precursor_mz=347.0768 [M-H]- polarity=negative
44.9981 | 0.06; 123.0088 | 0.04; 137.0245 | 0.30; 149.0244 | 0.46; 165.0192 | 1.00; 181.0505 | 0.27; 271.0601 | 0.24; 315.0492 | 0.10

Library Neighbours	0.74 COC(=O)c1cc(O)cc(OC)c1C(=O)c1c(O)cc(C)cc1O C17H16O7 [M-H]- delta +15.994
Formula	C17H16O8
Fragments	271.0601 C15H11O5-; 181.0505 C9H9O4-; 165.0192 C8H5O4-; 149.0244 C8H5O3-; 137.0245 C7H5O3-
Rdbe	10
Class	Diphenylethers
Groups	carboxylic acid, ester, phenol, methoxy, benzene ring
Smiles	COC(=O)c1c(O)cc(C)cc1Oc1c(OC)cc(O)cc1C(=O)O
Instrument	Orbitrap ID-X
Collision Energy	NCE 15
